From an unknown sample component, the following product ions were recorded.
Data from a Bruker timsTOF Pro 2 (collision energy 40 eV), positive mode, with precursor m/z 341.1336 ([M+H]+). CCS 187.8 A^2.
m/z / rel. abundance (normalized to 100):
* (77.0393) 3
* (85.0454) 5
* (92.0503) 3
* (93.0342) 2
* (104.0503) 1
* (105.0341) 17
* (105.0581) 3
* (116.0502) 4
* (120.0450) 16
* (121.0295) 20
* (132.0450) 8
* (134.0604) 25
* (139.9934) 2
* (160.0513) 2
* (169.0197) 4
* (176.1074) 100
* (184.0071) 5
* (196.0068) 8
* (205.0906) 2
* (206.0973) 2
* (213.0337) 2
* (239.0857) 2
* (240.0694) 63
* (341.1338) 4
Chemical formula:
C16H21FN2O3S
SMILES:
CC(C)CNS(=O)(=O)c1ccc(C(=O)N2CCC=C(F)C2)cc1
